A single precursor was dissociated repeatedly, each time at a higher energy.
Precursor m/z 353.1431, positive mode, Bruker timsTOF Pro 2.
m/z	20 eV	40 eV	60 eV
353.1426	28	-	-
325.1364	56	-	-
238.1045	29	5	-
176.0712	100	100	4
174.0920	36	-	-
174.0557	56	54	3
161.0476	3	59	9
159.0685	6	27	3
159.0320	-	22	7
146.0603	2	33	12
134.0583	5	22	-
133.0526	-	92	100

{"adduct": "[M+H]+", "formula": "C16H18F2N4O3", "smiles": "COc1cccc(-n2cc(C(=O)N3CCOCC3CC(F)F)nn2)c1"}
